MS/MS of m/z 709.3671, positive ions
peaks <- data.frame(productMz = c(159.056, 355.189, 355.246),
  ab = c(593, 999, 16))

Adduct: [2M+H]+
Formula: C18H22N6O2
Precursor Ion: C36H45N12O4+
Fragments: 159.056 C9H7N2O+
Smiles: CCn1c(C2CCN(C(=O)c3ccc4c(c3)ncn4C)CC2)n[nH]c1=O
Instrument: Bruker timsTOF Pro 2
Collision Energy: 20/40/60 eV combined
Ccs: 265.6
